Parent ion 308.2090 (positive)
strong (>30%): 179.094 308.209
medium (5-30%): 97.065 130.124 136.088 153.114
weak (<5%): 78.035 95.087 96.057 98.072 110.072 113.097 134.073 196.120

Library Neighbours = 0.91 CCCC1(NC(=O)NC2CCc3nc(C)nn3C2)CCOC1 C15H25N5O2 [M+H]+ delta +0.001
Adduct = [M+H]+
Formula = C15H25N5O2
Precursor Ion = C15H26N5O2+
Smiles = n1c(C)nc2n1CC(NC(=O)NCC1CC(C)(C)CO1)CC2
Instrument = Bruker timsTOF Pro 2
Collision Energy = 20/40/60 eV combined
Ccs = 177.6
